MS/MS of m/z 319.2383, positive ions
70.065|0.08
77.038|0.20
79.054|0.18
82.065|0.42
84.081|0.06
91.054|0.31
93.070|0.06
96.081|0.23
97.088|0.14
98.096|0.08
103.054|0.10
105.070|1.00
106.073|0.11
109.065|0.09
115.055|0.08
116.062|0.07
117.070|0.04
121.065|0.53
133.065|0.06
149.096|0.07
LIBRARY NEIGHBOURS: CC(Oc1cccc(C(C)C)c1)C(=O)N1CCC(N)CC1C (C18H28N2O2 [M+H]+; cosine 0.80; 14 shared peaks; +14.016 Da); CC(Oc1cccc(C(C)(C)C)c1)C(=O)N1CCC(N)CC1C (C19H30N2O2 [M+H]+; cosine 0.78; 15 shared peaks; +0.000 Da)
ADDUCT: [M+H]+
FORMULA: C19H30N2O2
DIAGNOSTIC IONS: 91.054 = benzyl/tropylium; 77.038 = phenyl
RDBE: 6
GROUPS: amide; primary amine; benzene ring; piperidine
SMILES: CC(C)c1ccc(C)cc1OC(C)C(=O)N1CCC(N)CC1C
NAME: 1-(4-amino-2-methylpiperidin-1-yl)-2-[5-methyl-2-(propan-2-yl)phenoxy]propan-1-one
INSTRUMENT: Bruker timsTOF Pro 2
COLLISION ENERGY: 60 eV
CCS: 181.9
